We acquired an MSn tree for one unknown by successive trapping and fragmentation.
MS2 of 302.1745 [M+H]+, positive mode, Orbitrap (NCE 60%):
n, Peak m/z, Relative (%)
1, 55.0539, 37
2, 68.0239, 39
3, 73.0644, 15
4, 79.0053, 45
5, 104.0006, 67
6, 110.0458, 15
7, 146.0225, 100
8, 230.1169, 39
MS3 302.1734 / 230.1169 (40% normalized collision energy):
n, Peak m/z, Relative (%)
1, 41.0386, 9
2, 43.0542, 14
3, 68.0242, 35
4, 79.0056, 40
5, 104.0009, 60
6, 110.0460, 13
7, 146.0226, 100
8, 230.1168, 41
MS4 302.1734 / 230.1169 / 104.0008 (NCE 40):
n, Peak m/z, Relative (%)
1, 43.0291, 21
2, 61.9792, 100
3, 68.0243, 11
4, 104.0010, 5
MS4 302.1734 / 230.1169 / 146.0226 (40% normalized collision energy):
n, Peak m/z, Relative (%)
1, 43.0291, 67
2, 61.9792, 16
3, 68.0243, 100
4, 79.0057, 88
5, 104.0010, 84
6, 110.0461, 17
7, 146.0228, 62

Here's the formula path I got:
C13H25ClN5O+, minus C4H8O gives C9H17ClN5+, minus C6H12 gives C3H5ClN5+
formula: C13H24ClN5O
class: Aminotriazines
name: 2-{[4-chloro-6-(hexylamino)-1,3,5-triazin-2-yl]amino}-2-methyl-1-propanol
smiles: CCCCCCNc1nc(Cl)nc(NC(C)(C)CO)n1
